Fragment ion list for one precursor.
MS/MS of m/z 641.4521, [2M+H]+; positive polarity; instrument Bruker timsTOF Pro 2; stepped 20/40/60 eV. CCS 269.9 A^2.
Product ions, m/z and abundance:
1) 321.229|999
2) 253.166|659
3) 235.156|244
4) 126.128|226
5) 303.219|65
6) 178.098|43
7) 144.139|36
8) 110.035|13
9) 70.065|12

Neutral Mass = 320.2212
Precursor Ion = C34H57N8O4+
Fragments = 321.229 C17H29N4O2+, 253.166 C12H21N4O2+, 235.156 C12H19N4O+
Formula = C17H28N4O2
Rdbe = 6
Groups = urea; morpholine; pyrazole
Smiles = CC(C1CC1)n1cc(NC(=O)N2CC(C)(C)OC(C)(C)C2)cn1
